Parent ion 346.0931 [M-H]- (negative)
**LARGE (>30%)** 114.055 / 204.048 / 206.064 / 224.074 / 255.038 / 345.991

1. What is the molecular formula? C18H21NO2S2
2. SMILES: O=C(CSCc1ccccc1)NCC1(O)CCCc2sccc21
3. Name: 2-(benzylsulfanyl)-N-[(4-hydroxy-4,5,6,7-tetrahydro-1-benzothiophen-4-yl)methyl]acetamide
4. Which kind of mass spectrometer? Orbitrap ID-X
5. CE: NCE 30
